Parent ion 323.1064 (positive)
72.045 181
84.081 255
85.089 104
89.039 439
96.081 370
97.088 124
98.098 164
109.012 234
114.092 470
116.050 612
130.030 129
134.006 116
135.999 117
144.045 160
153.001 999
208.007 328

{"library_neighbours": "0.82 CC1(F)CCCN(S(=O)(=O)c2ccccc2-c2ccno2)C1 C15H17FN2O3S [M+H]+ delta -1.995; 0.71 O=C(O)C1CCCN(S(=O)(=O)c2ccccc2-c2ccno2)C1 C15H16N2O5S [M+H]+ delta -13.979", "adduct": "[M+H]+", "neutral_mass": "322.0987", "formula": "C15H18N2O4S", "fragments": "208.007 C9H6NO3S+; 153.001 C7H5O2S+; 116.050 C8H6N+; 114.092 C6H12NO+; 96.081 C6H10N+", "smiles": "O=S(=O)(c1ccccc1-c1ccno1)N1CCCC(CO)C1", "instrument": "Bruker timsTOF Pro 2", "collision_energy": "40 eV", "ccs": "161.6"}
